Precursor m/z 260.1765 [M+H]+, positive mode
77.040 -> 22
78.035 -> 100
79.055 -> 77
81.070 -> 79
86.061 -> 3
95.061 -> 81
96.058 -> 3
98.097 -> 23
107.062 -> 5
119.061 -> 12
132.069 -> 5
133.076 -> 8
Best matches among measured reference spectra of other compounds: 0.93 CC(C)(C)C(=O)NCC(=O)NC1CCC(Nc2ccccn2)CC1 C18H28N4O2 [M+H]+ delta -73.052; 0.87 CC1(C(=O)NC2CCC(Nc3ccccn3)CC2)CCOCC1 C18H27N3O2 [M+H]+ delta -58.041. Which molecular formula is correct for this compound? C15H21N3O. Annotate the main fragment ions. 95.061 C5H7N2+; 81.070 C6H9+; 78.035 C5H4N+. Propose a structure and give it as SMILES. O=C(NC1CCC(Nc2ccccn2)CC1)C1CC1. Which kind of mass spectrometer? Bruker timsTOF Pro 2. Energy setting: 60 eV. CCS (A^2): 161.1.
